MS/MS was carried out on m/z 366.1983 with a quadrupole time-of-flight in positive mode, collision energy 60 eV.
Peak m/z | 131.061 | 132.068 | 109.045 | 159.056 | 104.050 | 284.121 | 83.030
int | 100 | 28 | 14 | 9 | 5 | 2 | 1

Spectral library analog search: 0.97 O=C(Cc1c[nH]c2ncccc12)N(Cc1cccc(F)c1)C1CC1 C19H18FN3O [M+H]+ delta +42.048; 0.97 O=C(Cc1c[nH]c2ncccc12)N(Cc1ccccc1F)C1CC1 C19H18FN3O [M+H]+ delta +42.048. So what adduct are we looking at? [M+H]+. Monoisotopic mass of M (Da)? 365.1903. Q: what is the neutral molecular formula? C22H24FN3O. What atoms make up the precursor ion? C22H25FN3O+. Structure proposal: c1cccc(CN(C(=O)Cc2c[nH]c3ncccc23)C2CCCCC2)c1F.
